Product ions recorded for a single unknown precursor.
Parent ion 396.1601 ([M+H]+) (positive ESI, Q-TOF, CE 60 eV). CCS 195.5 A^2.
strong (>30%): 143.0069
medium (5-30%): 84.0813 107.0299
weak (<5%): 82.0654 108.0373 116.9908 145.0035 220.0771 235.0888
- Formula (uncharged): C18H23ClFN5O2
- What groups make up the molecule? amide, methoxy, secondary amine, benzene ring, piperidine, aryl fluoride, aryl chloride
- Can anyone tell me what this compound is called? N-[(2-chloro-4-fluorophenyl)methyl]-N-(2-methoxyethyl)-1-(piperidin-4-yl)-1H-1,2,3-triazole-4-carboxamide
- Resolved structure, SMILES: COCCN(Cc1ccc(F)cc1Cl)C(=O)c1cn(C2CCNCC2)nn1
